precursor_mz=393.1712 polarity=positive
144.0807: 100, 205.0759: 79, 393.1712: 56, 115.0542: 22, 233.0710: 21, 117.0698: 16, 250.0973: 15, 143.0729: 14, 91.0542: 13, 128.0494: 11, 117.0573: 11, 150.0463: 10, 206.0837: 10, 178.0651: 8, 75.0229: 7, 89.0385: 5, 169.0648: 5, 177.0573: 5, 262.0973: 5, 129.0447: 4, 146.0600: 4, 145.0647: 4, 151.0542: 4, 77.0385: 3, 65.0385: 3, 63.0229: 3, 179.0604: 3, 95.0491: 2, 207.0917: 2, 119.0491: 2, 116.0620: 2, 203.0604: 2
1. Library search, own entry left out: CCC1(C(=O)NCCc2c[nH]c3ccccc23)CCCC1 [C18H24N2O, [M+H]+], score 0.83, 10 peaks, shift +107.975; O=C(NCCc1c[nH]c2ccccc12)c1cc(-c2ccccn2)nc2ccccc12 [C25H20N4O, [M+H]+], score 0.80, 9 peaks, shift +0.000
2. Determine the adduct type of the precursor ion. [M+H]+
3. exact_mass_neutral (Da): 392.1637
4. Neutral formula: C25H20N4O
5. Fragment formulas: 250.0973 C15H12N3O+, 233.0710 C15H9N2O+, 205.0759 C14H9N2+, 144.0807 C10H10N+, 143.0729 C10H9N+, 128.0494 C9H6N+, 117.0573 C8H7N+, 115.0542 C9H7+
6. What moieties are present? amide; benzene ring; pyridine; indole
7. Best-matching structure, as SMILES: O=C(NCCc1c[nH]c2ccccc12)c1cc(-c2cccnc2)nc2ccccc12
8. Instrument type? Orbitrap ID-X, MSn scans merged into one pseudo-MS2
9. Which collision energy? NCE 20/40/45/60 merged
